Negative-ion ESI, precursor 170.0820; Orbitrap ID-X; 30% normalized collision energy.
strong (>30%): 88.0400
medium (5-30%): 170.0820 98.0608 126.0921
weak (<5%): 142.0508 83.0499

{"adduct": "[M-H]-", "candidate_formulas": "C8H13NO3 (-1.6 ppm)", "formula": "C8H13NO3", "precursor_ion": "C8H12NO3-", "groups": "carboxylic acid; amide", "smiles": "C(=O)(NC(C)C(=O)O)C1CCC1", "name": "2-(cyclobutylformamido)propanoic acid"}
